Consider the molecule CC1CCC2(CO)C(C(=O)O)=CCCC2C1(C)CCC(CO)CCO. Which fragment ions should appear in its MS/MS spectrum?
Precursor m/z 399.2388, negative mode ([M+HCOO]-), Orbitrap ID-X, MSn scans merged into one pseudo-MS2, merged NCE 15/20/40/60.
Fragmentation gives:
Strong: [353.231 [C20H33O5-]]
Medium: [323.221 [C19H31O4-]]
Weak: [277.216 [C18H29O2-]]
